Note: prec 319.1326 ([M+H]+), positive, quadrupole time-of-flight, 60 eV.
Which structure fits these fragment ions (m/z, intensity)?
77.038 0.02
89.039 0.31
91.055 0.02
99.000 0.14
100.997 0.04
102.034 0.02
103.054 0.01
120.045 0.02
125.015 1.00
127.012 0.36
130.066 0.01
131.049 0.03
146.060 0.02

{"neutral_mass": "318.1247", "formula": "C16H19ClN4O", "precursor_ion": "C16H20ClN4O+", "fragments": "125.015 C7H6Cl+; 89.039 C7H5+", "diagnostic_ions": "125.015 = chlorobenzyl; 91.055 = benzyl/tropylium; 77.038 = phenyl", "smiles": "Cc1n[nH]nc1C(=O)N(Cc1ccccc1Cl)C1CCCC1"}
